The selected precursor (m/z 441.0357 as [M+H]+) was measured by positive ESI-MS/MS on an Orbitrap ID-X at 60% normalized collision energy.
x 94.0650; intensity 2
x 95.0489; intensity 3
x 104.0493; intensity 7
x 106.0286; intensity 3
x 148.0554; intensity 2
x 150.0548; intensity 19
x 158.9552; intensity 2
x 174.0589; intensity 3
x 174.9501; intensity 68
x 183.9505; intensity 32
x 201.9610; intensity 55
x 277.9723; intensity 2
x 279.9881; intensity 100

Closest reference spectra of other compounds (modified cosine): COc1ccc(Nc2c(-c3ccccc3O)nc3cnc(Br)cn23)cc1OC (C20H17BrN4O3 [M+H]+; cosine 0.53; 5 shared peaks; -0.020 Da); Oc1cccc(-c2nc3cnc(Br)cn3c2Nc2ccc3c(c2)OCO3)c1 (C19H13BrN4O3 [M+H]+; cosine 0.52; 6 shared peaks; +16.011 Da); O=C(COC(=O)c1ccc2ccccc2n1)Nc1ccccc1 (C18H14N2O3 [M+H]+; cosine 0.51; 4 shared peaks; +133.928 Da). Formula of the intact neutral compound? C20H14BrFN4O2. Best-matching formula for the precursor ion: C20H15BrFN4O2+. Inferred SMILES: Fc1ccc(-c2nc3cnc(Br)cn3c2Nc2ccc3c(c2)OCCO3)cc1. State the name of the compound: 6-bromo-N-(2,3-dihydro-1,4-benzodioxin-6-yl)-2-(4-fluorophenyl)imidazo[1,2-a]pyrazin-3-amine.
